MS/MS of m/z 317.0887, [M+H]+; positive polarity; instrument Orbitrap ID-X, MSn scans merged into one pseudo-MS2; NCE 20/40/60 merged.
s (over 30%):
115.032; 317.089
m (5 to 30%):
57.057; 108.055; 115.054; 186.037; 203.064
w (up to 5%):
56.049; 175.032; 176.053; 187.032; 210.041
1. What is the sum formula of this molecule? C15H16N4S2
2. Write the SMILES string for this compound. Cn1ccnc1Sc1ncnc2sc3c(c12)CCCCC3
